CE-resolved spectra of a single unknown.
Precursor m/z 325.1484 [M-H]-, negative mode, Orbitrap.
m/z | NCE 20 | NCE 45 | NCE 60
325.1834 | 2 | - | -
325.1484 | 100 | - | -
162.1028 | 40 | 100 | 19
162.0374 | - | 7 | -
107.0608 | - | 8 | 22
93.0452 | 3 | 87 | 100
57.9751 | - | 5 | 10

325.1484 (C18H21N4S-) dominates at low energy and 93.0452 (C5H5N2-) at high energy.
Top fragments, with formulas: 162.1028 C9H12N3-, 107.0608 C6H7N2-, 93.0452 C5H5N2-
Formula: C18H22N4S
Annotation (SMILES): c1ccnc(N2CCN(C(=S)Nc3ccc(C)cc3C)CC2)c1
